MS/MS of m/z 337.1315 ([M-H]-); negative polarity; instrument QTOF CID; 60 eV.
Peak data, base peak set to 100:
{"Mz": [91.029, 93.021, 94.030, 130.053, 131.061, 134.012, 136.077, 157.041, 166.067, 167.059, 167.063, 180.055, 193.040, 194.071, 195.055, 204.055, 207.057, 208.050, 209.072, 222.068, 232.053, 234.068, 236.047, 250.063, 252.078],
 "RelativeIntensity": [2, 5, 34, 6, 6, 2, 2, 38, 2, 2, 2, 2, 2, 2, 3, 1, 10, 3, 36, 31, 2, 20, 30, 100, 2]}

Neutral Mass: 338.1379
Precursor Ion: C18H17N4O3-
Fragments: 250.063 C14H8N3O2-, 209.072 C13H9N2O-, 207.057 C13H7N2O-, 195.055 C12H7N2O-, 157.041 C9H5N2O-, 131.061 C8H7N2-, 130.053 C8H6N2-, 94.030 C5H4NO-
Formula: C18H18N4O3
Rdbe: 12
Groups: amide, benzene ring, pyridine
Smiles: Cc1cc(-c2nnco2)ccc1NC(=O)c1ccc(OC(C)C)nc1
